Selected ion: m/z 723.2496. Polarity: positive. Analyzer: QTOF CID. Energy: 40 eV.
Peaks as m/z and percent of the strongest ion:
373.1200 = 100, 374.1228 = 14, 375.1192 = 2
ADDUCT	[2M+Na]+
FORMULA	C17H22N2O4S
